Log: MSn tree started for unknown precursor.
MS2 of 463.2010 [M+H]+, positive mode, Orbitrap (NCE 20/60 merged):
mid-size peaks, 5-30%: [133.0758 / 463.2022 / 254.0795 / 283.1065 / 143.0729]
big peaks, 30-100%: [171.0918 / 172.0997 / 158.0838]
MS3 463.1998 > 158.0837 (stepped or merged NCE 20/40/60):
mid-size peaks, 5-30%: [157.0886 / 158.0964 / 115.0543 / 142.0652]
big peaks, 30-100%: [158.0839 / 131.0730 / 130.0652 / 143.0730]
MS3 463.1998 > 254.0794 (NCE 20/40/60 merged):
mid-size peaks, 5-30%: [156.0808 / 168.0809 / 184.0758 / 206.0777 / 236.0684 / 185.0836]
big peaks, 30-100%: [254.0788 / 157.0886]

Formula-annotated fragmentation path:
C25H27F4N2O2+ -(C15H17F4O2)-> C10H10N2+
Q: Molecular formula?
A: C25H26F4N2O2
Q: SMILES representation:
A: Cc1ccc2c(NCC(O)(CC(C)(C)c3cc(F)cc4c3OCC4)C(F)(F)F)cccc2n1
Q: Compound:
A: Mapracorat
